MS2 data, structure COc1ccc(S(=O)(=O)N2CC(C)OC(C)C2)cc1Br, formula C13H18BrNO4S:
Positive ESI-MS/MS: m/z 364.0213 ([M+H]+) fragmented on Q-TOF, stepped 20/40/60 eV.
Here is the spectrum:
- STRONG (>30%): 98.0970	364.0216	78.0468	115.0994	248.9220	184.9601	154.9496	114.0918
- MEDIUM (5-30%): 70.0655	169.9376	200.9548
